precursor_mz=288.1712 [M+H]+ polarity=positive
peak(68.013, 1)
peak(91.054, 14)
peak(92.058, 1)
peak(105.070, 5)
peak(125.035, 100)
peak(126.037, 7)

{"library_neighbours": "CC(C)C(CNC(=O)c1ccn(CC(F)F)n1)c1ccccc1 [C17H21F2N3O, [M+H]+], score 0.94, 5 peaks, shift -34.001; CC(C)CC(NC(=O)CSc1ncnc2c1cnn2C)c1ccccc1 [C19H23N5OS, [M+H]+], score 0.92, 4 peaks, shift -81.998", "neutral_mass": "287.1634", "formula": "C16H21N3O2", "fragments": "125.035 C5H5N2O2+, 91.054 C7H7+", "rdbe": "8", "smiles": "Oc1cc(C(=O)NCC(C)(C)Cc2ccccc2)nn1C", "name": "N-(2,2-dimethyl-3-phenylpropyl)-5-hydroxy-1-methyl-1H-pyrazole-3-carboxamide", "instrument": "Bruker timsTOF Pro 2", "collision_energy": "40 eV", "ccs": "165.7"}
